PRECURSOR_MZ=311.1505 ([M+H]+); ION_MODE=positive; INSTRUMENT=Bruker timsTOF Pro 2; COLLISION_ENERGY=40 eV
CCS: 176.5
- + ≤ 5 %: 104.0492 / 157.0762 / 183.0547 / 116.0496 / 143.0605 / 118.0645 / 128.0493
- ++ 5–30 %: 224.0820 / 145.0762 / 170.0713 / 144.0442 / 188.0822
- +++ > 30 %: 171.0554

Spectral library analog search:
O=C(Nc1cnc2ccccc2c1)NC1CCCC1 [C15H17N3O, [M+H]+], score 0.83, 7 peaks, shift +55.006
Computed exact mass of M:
310.1430
Formula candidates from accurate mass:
C17H18N4O2 (+0.8 ppm), C9H19F5N4O2 (+1.3 ppm), C14H27FO2S2 (-1.4 ppm), C14H22ClF3N2 (+2.8 ppm), C13H24ClFN2O3 (-8.8 ppm); 31 CHNOPSFCl formulas within 10 ppm
What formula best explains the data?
C17H18N4O2
Exercise: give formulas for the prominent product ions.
224.0820 C13H10N3O+, 188.0822 C10H10N3O+, 171.0554 C10H7N2O+, 170.0713 C10H8N3+, 145.0762 C9H9N2+
Give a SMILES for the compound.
N#CCCn1ncc(C(=O)NC2CC(O)C2)c1-c1ccccc1
